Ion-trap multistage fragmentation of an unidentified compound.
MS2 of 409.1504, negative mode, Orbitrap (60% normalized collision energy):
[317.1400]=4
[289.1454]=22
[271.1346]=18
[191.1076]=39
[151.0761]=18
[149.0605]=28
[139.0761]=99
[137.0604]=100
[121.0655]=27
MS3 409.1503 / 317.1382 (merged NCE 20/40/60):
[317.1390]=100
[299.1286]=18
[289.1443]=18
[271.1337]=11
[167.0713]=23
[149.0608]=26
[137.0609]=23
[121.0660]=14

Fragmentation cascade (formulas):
C20H25O9-, minus C2H4O4 gives C18H21O5-
ADDUCT: [M-H]-
FORMULA: C20H26O9
SMILES: CC1=CC(=O)C(O)C2(C)C1CC1OC(=O)C(O)C3(O)C(C)C(O)C4(O)OCC13C42
NAME: 13,21-dihydroeurycomanone
REPORTED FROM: Eurycoma longifolia, Eurycoma harmandiana
